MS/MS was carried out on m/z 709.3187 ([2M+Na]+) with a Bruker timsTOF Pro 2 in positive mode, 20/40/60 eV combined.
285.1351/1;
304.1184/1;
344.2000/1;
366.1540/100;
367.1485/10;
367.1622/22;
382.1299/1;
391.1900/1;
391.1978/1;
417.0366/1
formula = C17H21N5O3
name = 2-(methoxymethyl)-N-methyl-1-[1-(pyridin-4-yl)-1H-pyrazole-4-carbonyl]pyrrolidine-2-carboxamide
smiles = CNC(=O)C1(COC)CCCN1C(=O)c1cnn(-c2ccncc2)c1
